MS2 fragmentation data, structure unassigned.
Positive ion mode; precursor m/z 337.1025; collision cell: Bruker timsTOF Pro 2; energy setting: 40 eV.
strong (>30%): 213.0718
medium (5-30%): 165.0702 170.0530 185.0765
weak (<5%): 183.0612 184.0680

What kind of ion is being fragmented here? [M+H]+
Neutral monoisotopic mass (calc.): 336.0944
The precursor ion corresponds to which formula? C16H18FN2O3S+
Which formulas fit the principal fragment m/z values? 213.0718 C14H10FO+; 185.0765 C13H10F+; 170.0530 C12H7F+; 165.0702 C13H9+
Which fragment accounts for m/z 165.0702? C13H9+
Which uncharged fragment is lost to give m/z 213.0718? C2H8N2O2S
Formula: C16H17FN2O3S
Ring/double-bond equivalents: 9
Q: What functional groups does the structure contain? amide; sulfonamide; benzene ring; aryl fluoride
Predicted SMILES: Cc1ccc(-c2ccc(C(=O)NCCS(N)(=O)=O)c(F)c2)cc1
